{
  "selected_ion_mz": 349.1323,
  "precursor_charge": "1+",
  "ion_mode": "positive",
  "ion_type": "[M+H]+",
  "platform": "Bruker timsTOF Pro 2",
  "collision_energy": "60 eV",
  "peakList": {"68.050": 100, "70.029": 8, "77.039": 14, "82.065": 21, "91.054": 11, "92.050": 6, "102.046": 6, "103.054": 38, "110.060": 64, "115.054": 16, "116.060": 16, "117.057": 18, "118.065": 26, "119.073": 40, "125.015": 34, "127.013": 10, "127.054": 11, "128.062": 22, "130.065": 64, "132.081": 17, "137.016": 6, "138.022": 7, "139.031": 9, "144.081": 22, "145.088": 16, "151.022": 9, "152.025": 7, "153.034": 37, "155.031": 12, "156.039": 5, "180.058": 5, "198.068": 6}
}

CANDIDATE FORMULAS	C16H20N4O3S (-1.7 ppm), C8H22ClFN8O2S (-2.5 ppm), C18H21ClN2O3 (+2.7 ppm), C16H17FN4O4 (+4.7 ppm); 90 CHNOPSFCl formulas within 10 ppm
FORMULA	C18H21ClN2O3
PRECURSOR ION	C18H22ClN2O3+
FRAGMENTS	130.065 C9H8N+; 110.060 C6H8NO+; 68.050 C4H6N+
RDBE	9
GROUPS	amide; benzene ring; morpholine; aryl chloride
SMILES	C1(c2ccc(Cl)cc2)CN(C(=O)CCc2c(C)noc2C)CCO1
